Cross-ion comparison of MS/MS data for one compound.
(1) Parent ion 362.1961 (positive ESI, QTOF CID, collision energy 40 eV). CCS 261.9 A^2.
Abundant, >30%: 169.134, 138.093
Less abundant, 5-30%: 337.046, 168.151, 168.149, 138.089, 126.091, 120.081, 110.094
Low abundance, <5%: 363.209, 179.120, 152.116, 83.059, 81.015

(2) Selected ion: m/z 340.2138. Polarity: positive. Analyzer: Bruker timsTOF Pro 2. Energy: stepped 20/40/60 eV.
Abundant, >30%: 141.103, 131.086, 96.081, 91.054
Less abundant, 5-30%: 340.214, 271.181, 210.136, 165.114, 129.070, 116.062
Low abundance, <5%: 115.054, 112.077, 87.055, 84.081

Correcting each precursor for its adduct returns 339.2069 from 362.1961 as [M+Na]+; 339.2065 from 340.2138 as [M+H]+.
- Deduce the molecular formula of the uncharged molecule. C19H25N5O
- Exercise: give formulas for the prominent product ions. from the [M+Na]+ precursor, 169.134 C9H17N2O+, 138.093 C8H12NO+, 138.089 C6H13NNaO+, 120.081 C8H10N+, 110.094 C5H13NNa+
- Annotated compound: N-(1,2,3,4-tetrahydronaphthalen-1-yl)-2-{2-[(1H-1,2,4-triazol-1-yl)methyl]pyrrolidin-1-yl}acetamide
- Give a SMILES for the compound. O=C(CN1CCCC1Cn1cncn1)NC1CCCc2ccccc21
